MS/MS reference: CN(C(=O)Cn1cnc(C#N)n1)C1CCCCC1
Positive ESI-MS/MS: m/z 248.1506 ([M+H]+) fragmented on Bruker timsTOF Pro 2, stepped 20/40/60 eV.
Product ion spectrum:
strong (>30%): 112.1129 126.1284 154.1232 248.1509
medium (5-30%): 83.0866 148.0623 166.0731
weak (<5%): 74.0612 79.0555 81.0712 107.0357
CCS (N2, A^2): 166.8
